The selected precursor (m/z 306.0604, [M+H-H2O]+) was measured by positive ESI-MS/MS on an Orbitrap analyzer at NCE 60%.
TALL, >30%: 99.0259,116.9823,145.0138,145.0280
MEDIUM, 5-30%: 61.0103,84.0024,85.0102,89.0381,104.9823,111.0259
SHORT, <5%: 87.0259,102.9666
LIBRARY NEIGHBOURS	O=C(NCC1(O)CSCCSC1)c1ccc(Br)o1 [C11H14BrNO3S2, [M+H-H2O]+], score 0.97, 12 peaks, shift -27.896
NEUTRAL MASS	323.0650
CANDIDATE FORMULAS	C9H20Cl2FN3O2S (-0.1 ppm), C17H16Cl2FN (-2.2 ppm), C12H13ClF3N3O2 (-3.6 ppm), C15H17NO3S2 (-4.0 ppm), C7H10F5N5O4 (-5.0 ppm); 36 CHNOPSFCl formulas within 5 ppm
FORMULA	C15H17NO3S2
GROUPS	amide; alcohol; thioether; benzene ring; furan
SMILES	c1cccc2cc(C(=O)NCC3(O)CSCCSC3)oc12
